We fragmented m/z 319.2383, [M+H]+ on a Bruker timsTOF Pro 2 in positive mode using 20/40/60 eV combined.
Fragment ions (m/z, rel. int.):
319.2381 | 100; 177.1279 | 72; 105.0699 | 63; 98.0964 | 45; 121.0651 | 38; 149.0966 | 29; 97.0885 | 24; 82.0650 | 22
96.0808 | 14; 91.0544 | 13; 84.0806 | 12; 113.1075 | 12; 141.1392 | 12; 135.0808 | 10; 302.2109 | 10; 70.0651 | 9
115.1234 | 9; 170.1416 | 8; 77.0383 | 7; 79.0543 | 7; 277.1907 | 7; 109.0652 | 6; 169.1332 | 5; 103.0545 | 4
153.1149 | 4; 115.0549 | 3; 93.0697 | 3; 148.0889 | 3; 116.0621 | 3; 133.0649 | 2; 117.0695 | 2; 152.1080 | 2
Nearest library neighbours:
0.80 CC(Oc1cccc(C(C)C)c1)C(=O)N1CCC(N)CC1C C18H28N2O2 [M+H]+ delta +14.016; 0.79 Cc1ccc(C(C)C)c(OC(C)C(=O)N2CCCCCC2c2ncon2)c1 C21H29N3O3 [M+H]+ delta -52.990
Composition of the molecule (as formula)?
C19H30N2O2
What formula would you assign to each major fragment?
177.1279 C12H17O+, 149.0966 C10H13O+, 121.0651 C8H9O+, 105.0699 C8H9+, 98.0964 C6H12N+
Annotated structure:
Cc1ccc(C(C)C)c(OC(C)C(=O)N2CCC(N)CC2C)c1
